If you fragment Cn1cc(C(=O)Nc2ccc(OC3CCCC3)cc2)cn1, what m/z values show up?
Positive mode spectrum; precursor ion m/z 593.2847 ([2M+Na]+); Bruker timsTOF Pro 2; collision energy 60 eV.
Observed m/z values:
(140.109 10)
(141.141 10)
(148.085 6)
(308.137 100)
